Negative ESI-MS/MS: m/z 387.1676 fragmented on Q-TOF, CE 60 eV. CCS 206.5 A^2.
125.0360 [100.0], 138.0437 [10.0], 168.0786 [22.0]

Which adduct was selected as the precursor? [M-H]-. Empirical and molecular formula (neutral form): C19H24N4O5. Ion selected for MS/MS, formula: C19H23N4O5-. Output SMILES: CN1C(=O)NC2(CCN(C(=O)NCC(C)(C)c3ccc4c(c3)OCO4)C2)C1=O. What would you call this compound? N-[2-(1,3-dioxaindan-5-yl)-2-methylpropyl]-3-methyl-2,4-dioxo-1,3,7-triazaspiro[4.4]nonane-7-carboxamide.
